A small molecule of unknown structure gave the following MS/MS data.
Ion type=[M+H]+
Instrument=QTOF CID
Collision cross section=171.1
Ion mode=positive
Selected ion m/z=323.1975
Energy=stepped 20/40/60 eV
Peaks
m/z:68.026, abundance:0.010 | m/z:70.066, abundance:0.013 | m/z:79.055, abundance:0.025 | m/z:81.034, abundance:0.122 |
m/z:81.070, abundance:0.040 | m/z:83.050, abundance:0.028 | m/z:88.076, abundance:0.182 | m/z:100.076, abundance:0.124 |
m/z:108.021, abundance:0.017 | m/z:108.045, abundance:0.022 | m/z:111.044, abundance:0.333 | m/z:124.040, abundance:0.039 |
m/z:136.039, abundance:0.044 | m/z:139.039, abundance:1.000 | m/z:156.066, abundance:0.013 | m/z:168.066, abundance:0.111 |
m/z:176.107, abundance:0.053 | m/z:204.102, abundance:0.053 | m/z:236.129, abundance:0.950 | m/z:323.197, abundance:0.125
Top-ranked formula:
C17H26N2O4
Connectivity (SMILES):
COCc1ccc(C(=O)N2CCC(C)(N3CCOCC3)CC2)o1
